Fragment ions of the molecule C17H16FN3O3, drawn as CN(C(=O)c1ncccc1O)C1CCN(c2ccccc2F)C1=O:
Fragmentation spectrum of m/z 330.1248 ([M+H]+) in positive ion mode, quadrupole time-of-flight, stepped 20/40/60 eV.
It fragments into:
S > 30 %: 209.1093 [C11H14FN2O+], 124.0561 [C7H7FN+], 330.1257 [C17H17FN3O3+] | M 5–30 %: 94.0293 | W ≤ 5 %: 77.0392, 122.0403 [C7H5FN+], 181.1140 [C10H14FN2+], 191.0984 [C11H12FN2+], 122.0240 [C6H4NO2+]
